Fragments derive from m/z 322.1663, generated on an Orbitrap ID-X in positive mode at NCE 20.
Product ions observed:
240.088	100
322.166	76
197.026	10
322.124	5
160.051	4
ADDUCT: [M+H]+
FORMULA: C18H19N5O
SMILES: O=C(Nc1nc2ccccc2n1C1CCCCC1)c1ccncn1
